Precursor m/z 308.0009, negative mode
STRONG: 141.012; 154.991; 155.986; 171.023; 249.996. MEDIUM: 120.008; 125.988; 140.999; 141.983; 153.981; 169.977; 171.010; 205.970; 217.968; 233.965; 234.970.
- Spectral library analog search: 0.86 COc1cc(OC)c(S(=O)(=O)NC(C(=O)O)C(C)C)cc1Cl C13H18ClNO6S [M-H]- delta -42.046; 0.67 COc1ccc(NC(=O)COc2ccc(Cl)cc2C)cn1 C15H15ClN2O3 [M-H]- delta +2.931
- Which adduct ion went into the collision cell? [M-H]-
- Mass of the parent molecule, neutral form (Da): 309.0074
- What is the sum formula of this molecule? C10H12ClNO6S
- Enter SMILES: COc1cc(OC)c(S(=O)(=O)NCC(=O)O)cc1Cl
- Proposed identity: 2-(5-chloro-2,4-dimethoxybenzenesulfonamido)acetic acid
- Which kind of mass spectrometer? Bruker timsTOF Pro 2
- CE: 40 eV
- CCS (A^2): 163.9
